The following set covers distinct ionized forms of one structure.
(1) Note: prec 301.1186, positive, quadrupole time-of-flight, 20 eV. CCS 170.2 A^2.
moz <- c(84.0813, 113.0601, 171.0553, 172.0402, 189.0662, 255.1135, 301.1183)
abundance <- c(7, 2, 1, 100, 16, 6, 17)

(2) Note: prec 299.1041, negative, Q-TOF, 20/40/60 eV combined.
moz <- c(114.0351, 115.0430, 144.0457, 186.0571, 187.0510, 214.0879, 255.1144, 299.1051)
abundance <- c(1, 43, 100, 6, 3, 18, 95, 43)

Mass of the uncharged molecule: 300.1113 from 301.1186 as [M+H]+, 300.1114 from 299.1041 as [M-H]-.
Formula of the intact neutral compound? C16H16N2O4
Major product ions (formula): from the [M+H]+ precursor, 255.1135 C15H15N2O2+, 189.0662 C10H9N2O2+, 172.0402 C10H6NO2+, 84.0813 C5H10N+
Any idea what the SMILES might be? CC(NC(=O)c1ccc(-c2cnco2)cc1)(C(=O)O)C1CC1
